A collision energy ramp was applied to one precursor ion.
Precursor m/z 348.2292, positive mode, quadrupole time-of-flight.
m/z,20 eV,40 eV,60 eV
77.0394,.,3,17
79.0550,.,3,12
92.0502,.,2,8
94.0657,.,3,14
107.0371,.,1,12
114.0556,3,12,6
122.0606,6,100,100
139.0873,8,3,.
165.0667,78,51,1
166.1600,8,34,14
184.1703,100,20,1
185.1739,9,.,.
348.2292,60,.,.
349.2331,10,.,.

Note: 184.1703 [C11H22NO+] is the top peak at low CE, replaced by 122.0606 [C7H8NO+] once the energy is high.
Adduct: [M+H]+
Fragments: 184.1703 C11H22NO+; 166.1600 C11H20N+; 165.0667 C8H9N2O2+; 122.0606 C7H8NO+; 107.0371 C6H5NO+; 94.0657 C6H8N+; 79.0550 C6H7+; 77.0394 C6H5+
Formula: C19H29N3O3
Smiles: C1(O)CCC(C)CC1C1CCCN1C(=O)NCc1cccc(OC)n1
